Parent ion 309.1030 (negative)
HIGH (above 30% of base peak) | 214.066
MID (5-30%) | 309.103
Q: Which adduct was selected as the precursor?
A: [M-H]-
Q: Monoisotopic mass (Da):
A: 310.1100
Q: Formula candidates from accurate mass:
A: C13H18N4O3S (+1.0 ppm), C18H15FN2O2 (-4.8 ppm), C8H18F4N4O2S (+5.2 ppm), C10H22N4O3S2 (-9.9 ppm); 46 CHNOPSFCl formulas within 10 ppm
Q: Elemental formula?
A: C13H18N4O3S
Q: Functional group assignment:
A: sulfonamide, pyrazole
Q: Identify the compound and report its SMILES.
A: o1ncc(CNS(=O)(=O)c2c3c(nn2C)CCCC3)c1C
Q: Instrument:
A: Bruker timsTOF Pro 2
Q: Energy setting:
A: 20 eV
Q: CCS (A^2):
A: 170.3
